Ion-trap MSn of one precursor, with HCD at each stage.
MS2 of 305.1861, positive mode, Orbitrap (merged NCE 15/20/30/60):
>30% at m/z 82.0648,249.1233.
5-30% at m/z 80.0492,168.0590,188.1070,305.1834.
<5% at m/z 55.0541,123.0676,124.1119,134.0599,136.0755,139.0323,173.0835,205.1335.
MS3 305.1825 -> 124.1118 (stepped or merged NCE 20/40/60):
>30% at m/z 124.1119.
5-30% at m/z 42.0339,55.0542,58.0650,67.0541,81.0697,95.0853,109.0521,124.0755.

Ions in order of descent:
C17H25N2O3+ -(C9H11NO3)-> C8H14N+
- What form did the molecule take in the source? [M+H]+
- Suggest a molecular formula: C17H24N2O3
- Candidate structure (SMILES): COc1ccccc1N1CC2CC1CN2C(=O)OC(C)(C)C
